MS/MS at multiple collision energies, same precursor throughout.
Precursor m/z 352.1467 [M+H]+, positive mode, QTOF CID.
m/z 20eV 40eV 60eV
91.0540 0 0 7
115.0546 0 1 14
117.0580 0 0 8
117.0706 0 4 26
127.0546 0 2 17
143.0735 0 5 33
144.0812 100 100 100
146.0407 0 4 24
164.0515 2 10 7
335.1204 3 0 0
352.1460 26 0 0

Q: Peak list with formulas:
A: 164.0515 C9H7FNO+, 146.0407 C9H5FN+, 144.0812 C10H10N+, 143.0735 C10H9N+, 127.0546 C10H7+, 115.0546 C9H7+
Q: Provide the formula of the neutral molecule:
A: C20H18FN3O2
Q: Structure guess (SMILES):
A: c1cc2c(cc1F)NC(=O)CC2C(=O)NCCc1c[nH]c2ccccc12
